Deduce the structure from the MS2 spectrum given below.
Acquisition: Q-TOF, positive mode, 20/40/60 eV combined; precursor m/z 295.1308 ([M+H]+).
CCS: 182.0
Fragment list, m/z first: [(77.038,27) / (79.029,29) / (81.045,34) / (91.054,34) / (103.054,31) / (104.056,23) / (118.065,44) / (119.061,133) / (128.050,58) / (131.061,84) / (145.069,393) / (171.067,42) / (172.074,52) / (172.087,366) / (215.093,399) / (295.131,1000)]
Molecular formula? C15H14N6O. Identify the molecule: N-{1-[4-(1H-1,2,4-triazol-1-yl)phenyl]ethyl}pyrazine-2-carboxamide. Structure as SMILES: CC(NC(=O)c1cnccn1)c1ccc(-n2cncn2)cc1.
